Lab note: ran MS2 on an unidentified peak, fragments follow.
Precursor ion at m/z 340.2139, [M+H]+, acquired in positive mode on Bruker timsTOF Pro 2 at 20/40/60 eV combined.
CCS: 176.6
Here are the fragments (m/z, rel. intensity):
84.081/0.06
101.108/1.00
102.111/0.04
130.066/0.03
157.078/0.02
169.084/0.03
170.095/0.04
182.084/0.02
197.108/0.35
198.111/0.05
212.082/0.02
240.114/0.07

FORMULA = C19H25N5O
GROUPS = secondary amine, urea, benzene ring, piperazine, pyrazole
SMILES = CC1CN(C(=O)NCc2ccc(-n3ccc(C4CC4)n3)cc2)CCN1
